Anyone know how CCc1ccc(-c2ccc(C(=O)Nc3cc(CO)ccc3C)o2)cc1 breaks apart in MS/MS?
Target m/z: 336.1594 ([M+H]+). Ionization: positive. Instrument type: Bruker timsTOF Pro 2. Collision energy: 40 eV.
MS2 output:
m/z 199.076:100% | 143.086:81% | 146.060:10% | 133.065:9% | 79.055:4% | 184.076:3% | 128.063:3% | 105.070:2%
Ion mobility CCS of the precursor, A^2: 190.0
